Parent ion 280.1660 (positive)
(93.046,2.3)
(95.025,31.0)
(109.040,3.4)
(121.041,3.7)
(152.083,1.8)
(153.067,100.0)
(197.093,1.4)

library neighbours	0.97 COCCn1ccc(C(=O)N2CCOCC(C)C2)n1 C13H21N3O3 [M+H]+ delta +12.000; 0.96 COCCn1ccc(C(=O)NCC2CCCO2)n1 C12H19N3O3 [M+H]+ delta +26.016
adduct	[M+H]+
neutral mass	279.1583
candidate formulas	C14H21N3O3 (+1.5 ppm), C9H22ClN7O (+4.6 ppm), C8H22N7O2P (+5.2 ppm), C14H24ClF2N (+7.8 ppm), C14H21F4N (-8.2 ppm); 10 CHNOPSFCl formulas within 10 ppm
formula	C14H21N3O3
precursor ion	C14H22N3O3+
groups	amide; methoxy; morpholine; pyrazole
smiles	COCCn1ccc(C(=O)N2CCOC(C3CC3)C2)n1
instrument	Bruker timsTOF Pro 2
collision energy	40 eV
ccs	166.6
